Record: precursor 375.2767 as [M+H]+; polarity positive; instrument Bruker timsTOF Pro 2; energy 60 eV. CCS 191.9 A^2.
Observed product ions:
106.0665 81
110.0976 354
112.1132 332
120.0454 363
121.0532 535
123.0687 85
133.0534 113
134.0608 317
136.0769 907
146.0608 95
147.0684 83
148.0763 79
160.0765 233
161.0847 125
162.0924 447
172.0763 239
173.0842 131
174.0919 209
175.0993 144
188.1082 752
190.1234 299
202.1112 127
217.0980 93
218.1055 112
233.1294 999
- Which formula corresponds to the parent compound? C21H34N4O2
- Output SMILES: O(C)c1ccccc1N1CCC(CNC(=O)N(C)CC2CCCN(C)C2)C1
- Chemical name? 3-{[1-(2-methoxyphenyl)pyrrolidin-3-yl]methyl}-1-methyl-1-[(1-methylpiperidin-3-yl)methyl]urea
